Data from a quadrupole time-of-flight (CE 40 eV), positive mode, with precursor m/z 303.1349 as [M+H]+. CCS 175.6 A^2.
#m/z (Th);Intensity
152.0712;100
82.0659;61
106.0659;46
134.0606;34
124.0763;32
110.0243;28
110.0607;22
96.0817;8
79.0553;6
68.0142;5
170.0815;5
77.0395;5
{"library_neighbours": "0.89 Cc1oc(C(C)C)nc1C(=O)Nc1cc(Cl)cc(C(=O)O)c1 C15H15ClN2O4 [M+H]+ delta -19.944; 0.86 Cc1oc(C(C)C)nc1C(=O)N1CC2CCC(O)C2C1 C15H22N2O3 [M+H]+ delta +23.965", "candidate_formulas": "C11H21F3N2O2S (+0.1 ppm), C14H23O5P (-2.3 ppm), C16H18N2O4 (+3.2 ppm), C14H20F2N2OS (+3.9 ppm), C10H19N6O3P (+6.6 ppm); 40 CHNOPSFCl formulas within 10 ppm", "formula": "C16H18N2O4", "precursor_ion": "C16H19N2O4+", "diagnostic_ions": "77.0395 = phenyl", "smiles": "Cc1oc(C(C)C)nc1C(=O)Nc1cc(C(=O)O)ccc1C"}
